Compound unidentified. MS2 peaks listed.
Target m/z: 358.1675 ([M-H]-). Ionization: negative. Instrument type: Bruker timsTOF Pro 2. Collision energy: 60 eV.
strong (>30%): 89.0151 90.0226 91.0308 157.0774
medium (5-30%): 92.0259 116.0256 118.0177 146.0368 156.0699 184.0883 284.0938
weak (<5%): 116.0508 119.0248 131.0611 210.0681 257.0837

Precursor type [M-H]-; M(neutral) = 358.1675 + 1.0073 = 359.1748 Da.
We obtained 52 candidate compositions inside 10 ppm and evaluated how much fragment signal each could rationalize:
C21H21N5O +0.5 ppm, 100%
C13H25N7O3S +2.3 ppm, 99%
C14H26N5O4P +7.1 ppm, 97%
Equal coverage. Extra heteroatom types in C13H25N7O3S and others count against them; C21H21N5O stands (+0.5 ppm, RDBE 14).
Sub-formulas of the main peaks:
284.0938 C17H10N5-, loss of C4H10O
184.0883 C11H10N3-, loss of C10H10N2O
157.0774 C10H9N2-, loss of C11H11N3O
156.0699 C10H8N2-, loss of C11H12N3O
146.0368 C7H4N3O-, loss of C14H16N2
116.0256 C6H2N3-, loss of C15H18N2O
91.0308 C5H3N2-, loss of C16H17N3O
90.0226 C5H2N2-, loss of C16H18N3O
89.0151 C5HN2-, loss of C16H19N3O
Fragments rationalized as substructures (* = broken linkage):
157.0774 *c1nccn1Cc1ccccc1
156.0699 *c1nccn1Cc1ccccc1
146.0368 *CN(*)C(=O)c1ccc(C#N)[nH]1
91.0308 *c1ccc(C#N)[nH]1
Confirmed: CC1(C)CN(C(=O)c2ccc(C#N)[nH]2)C1c1nccn1Cc1ccccc1 (C21H21N5O).
Closely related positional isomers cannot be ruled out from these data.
